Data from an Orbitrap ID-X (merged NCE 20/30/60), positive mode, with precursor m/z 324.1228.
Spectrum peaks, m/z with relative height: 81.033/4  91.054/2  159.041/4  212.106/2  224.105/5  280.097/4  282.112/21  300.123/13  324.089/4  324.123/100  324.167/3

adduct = [M+H]+
neutral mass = 323.1158
precursor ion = C19H18NO4+
fragments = 282.112 C17H16NO3+, 280.097 C17H14NO3+
formula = C19H17NO4
rdbe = 12
groups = phenol, benzene ring, pyridine
smiles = O=c1cc(O)c2c(=O)n(-c3ccccc3)c3c(c2o1)CCCCC3
